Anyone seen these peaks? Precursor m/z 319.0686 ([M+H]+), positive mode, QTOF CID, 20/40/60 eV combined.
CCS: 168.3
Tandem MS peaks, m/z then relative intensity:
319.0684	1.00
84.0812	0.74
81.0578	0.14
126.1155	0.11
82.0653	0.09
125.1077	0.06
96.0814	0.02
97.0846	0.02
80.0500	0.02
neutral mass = 318.0605
fragments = 126.1155 C7H14N2+; 84.0812 C5H10N+; 81.0578 C5H7N+
formula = C13H16ClFN2O2S
rdbe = 6
groups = tertiary amine, sulfonamide, benzene ring, piperazine, pyrrolidine, aryl fluoride, aryl chloride
smiles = O=S(=O)(c1ccc(Cl)cc1F)N1CCN2CCCC2C1
